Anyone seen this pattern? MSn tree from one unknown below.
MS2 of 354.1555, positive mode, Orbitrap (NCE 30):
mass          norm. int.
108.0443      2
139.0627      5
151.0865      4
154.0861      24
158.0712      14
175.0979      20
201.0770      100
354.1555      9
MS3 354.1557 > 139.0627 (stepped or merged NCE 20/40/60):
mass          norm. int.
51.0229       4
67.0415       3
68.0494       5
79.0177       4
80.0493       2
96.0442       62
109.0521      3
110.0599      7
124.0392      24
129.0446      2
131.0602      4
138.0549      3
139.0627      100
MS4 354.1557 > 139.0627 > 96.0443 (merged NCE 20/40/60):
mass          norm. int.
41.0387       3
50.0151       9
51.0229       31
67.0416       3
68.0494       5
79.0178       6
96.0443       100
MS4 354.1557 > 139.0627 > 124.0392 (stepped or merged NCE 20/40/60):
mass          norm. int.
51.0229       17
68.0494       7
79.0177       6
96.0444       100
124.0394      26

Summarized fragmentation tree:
C18H20N5O3+ -(C11H11N4O)-> C7H9NO2+ -(C2H3O)-> C5H6NO+
C18H20N5O3+ -(C11H11N4O)-> C7H9NO2+ -(CH3)-> C6H6NO2+
ADDUCT: [M+H]+
FORMULA: C18H19N5O3
SMILES: COc1ccc(OC)c(NC(=O)NCc2cccnc2-n2ccnc2)c1
